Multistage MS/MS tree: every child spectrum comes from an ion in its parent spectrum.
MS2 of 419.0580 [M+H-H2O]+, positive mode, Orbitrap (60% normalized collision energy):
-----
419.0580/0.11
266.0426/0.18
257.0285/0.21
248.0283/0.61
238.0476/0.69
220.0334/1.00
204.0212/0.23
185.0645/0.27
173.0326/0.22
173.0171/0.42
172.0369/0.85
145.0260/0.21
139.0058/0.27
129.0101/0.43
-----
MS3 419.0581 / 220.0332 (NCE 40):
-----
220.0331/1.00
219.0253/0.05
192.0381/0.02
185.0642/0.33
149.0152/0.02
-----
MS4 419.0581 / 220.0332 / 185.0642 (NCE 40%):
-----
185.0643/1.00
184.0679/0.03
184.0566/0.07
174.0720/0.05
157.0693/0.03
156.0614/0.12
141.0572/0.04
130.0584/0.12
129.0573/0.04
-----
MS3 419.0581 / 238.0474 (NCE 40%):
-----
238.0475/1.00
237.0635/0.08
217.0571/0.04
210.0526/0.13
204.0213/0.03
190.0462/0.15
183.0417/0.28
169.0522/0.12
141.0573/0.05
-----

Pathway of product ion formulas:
C19H12BClF3N2O3+, minus C7H5BClNO2 gives C12H7F3NO+
Q: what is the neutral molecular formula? C19H13BClF3N2O4
In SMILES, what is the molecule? N(C(=O)c1ccc(Oc2ccc(C(F)(F)F)cc2)nc1)c1ccc(Cl)cc1B(O)O
Which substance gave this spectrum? HSL-IN-1
